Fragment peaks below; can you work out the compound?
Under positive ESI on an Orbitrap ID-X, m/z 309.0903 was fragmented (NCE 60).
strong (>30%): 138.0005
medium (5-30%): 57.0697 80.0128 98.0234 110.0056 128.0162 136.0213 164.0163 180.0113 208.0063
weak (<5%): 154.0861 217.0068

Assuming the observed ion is [M+H]+, M is 309.0903 - 1.0073 = 308.0830 Da.
Got 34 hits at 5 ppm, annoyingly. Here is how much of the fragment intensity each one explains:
C14H16N2O4S -0.2 ppm, 100%
C12H18F2N2OS2 +0.5 ppm, 74%
C9H17ClN6O2S +2.6 ppm, 91%
C8H17N6O3PS +3.2 ppm, 100%
C11H17FN2O5S -3.9 ppm, 86%
Rather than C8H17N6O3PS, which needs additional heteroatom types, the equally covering C14H16N2O4S is selected (-0.2 ppm, RDBE 8).
Observed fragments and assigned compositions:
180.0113 C8H6NO2S+, loss of C6H11NO2
164.0163 C8H6NOS+, loss of C6H11NO3
138.0005 C6H4NOS+, loss of C8H13NO3
136.0213 C7H6NS+, loss of C7H11NO4
98.0234 C4H4NO2+, loss of C10H13NO2S
80.0128 C4H2NO+, loss of C10H15NO3S
57.0697 C4H9+, loss of C10H8N2O4S; butyl cation
Substructure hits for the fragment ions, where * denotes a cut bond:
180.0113 *CC(*)Sc1ncccc1C(=O)O
138.0005 *Sc1ncccc1C(*)=O
98.0234 *C1CC(=O)N(*)C1=O
57.0697 *CCCC
Note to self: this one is CCCCN1C(=O)CC(Sc2ncccc2C(=O)O)C1=O, C14H16N2O4S.
